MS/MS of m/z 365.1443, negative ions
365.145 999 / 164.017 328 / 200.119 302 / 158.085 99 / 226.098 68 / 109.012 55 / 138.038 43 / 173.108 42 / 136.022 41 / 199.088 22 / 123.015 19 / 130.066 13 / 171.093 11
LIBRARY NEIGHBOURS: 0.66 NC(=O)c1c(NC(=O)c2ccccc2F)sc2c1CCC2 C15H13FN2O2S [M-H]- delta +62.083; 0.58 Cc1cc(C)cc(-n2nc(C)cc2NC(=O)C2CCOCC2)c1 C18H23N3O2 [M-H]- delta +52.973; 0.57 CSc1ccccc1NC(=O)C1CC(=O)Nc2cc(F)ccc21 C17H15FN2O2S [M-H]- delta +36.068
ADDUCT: [M-H]-
CANDIDATE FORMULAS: C20H22N4OS (+0.4 ppm), C12H18N10O4 (+0.9 ppm), C14H25Cl2FN6 (+3.8 ppm), C15H22F4N4S (+3.9 ppm), C17H32ClO2PS (-9.1 ppm); 82 CHNOPSFCl formulas within 10 ppm
FORMULA: C20H22N4OS
FRAGMENTS: 226.098 C13H12N3O-, 200.119 C12H14N3-, 164.017 C8H6NOS-
SMILES: Cc1ccc(C)c(-n2ncc(NC(=O)N3CCc4sccc4C3)c2C)c1
NAME: N-[1-(2,5-dimethylphenyl)-5-methyl-1H-pyrazol-4-yl]-4H,5H,6H,7H-thieno[3,2-c]pyridine-5-carboxamide
INSTRUMENT: Bruker timsTOF Pro 2
COLLISION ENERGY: 20/40/60 eV combined
CCS: 200.9
